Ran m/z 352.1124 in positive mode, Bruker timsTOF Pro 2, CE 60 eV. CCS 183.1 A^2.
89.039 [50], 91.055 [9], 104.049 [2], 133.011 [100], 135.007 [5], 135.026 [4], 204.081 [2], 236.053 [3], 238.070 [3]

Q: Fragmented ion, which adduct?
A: [M+H]+
Q: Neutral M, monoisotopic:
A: 351.1041
Q: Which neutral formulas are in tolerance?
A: C14H20F2NO5P (+1.2 ppm), C17H11F2N7 (+2.1 ppm), C9H24ClFN5O2PS (-2.7 ppm), C19H17N3O2S (+2.8 ppm), C10H18ClF4N5O2 (-9.7 ppm); 92 CHNOPSFCl formulas within 10 ppm
Q: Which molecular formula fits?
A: C19H17N3O2S
Q: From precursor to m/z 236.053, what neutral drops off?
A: C4H8N2O2
Q: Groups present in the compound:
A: amide, benzene ring, thiazole
Q: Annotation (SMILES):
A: CN(CC(N)=O)C(=O)c1sc(-c2ccccc2)nc1-c1ccccc1
